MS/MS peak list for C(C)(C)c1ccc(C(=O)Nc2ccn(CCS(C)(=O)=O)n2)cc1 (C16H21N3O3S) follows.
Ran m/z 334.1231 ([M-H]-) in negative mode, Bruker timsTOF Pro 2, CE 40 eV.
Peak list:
229.1245 / 2; 228.1152 / 100; 184.0820 / 2; 119.0869 / 5; 108.0207 / 98
Collision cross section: 190.3
